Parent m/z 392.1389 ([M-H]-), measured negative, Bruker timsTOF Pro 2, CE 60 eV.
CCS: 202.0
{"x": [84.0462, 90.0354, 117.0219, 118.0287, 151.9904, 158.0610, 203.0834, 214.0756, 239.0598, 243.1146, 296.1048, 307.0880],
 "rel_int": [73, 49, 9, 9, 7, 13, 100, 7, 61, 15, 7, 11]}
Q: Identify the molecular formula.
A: C19H24ClN3O4
Q: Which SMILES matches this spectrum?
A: CCC(C(=O)Nc1ccc(C(=O)N2CCOCC2)c(Cl)c1)N1CCCC1=O
